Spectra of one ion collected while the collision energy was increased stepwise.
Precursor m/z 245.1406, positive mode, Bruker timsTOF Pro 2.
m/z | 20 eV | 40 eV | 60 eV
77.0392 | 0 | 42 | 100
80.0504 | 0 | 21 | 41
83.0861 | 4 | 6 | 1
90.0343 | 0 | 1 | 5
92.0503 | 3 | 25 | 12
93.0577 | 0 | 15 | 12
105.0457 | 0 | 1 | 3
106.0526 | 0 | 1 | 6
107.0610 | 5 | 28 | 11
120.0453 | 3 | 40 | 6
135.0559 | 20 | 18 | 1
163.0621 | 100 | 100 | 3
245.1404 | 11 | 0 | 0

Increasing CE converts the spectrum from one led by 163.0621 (C7H7N4O+) to one led by 77.0392 (C6H5+).
{"adduct": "[M+H]+", "formula": "C13H16N4O", "smiles": "O=c1n(CC2CCCC2)nnn1-c1ccccc1"}
